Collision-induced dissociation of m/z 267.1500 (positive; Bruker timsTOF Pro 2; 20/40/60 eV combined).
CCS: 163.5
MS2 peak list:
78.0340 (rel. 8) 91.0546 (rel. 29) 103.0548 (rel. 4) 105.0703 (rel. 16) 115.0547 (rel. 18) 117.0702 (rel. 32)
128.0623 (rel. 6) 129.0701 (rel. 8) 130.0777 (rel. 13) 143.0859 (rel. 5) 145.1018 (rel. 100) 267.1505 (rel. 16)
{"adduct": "[M+H]+", "neutral_mass": "266.1419", "precursor_ion": "C17H19N2O+", "fragments": "145.1018 C11H13+, 117.0702 C9H9+, 91.0546 C7H7+", "diagnostic_ions": "91.0546 = benzyl/tropylium", "formula": "C17H18N2O", "rdbe": "10", "groups": "amide, benzene ring, pyridine", "smiles": "O=C(NCC1CCCc2ccccc21)c1ccccn1"}
